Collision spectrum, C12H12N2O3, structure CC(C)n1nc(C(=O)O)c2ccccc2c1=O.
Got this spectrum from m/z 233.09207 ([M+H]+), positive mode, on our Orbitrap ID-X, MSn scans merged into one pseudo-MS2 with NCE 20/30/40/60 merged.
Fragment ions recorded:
90.03383 76
117.04478 19 C7H5N2+
145.03961 37 C8H5N2O+
159.00670 50
163.05011 16 C8H7N2O2+
173.02263 19
191.04518 83 C9H7N2O3+
218.06952 15 C11H10N2O3+
233.09240 100 C12H13N2O3+
